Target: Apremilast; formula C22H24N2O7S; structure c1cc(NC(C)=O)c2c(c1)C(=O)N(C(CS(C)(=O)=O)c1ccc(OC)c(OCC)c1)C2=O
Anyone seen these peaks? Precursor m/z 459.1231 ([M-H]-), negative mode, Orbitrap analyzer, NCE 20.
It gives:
big peaks [>30%]: [78.985 [CH3O2S-] 203.045 [C10H7N2O3-] 459.121 [C22H23N2O7S-]]
mid-size peaks [5-30%]: [63.962 [O2S-] 202.050 [C11H8NO3-] 441.111 [C22H21N2O6S-]]
small peaks [<5%]: [379.127 [C21H19N2O5-] 395.159]
